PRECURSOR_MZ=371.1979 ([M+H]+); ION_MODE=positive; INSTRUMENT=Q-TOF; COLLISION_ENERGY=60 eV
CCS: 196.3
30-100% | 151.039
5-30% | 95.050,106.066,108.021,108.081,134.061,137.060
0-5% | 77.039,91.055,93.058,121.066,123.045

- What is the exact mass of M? 370.1893
- The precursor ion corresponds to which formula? C21H27N2O4+
- Assign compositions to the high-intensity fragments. 151.039 C8H7O3+, 108.081 C7H10N+, 95.050 C6H7O+
- What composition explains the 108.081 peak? C7H10N+
- Neutral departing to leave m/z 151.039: C13H20N2O
- Identify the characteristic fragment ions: 77.039 = phenyl
- Top-ranked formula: C21H26N2O4
- IHD? 10
- Moieties: amide; methoxy; benzene ring
- Compound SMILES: CCCOc1cc(OC)ccc1C(=O)Nc1cc(C(=O)NCC)ccc1C
